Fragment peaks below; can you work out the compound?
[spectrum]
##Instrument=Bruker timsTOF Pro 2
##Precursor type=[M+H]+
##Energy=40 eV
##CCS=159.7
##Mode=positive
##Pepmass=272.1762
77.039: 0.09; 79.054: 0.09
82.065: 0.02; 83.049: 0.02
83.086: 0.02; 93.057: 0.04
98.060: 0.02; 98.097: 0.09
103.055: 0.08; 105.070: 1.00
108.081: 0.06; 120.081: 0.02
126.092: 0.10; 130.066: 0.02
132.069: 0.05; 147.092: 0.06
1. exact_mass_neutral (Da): 271.1685
2. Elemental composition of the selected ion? C16H22N3O+
3. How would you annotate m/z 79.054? C6H7+
4. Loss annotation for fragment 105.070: C8H13N3O
5. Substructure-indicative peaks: 77.039 = phenyl
6. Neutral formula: C16H21N3O
7. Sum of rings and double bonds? 8
8. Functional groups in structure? secondary amine; benzene ring; piperidine
9. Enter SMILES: Cc1ccccc1Cc1noc(C2CCNC(C)C2)n1
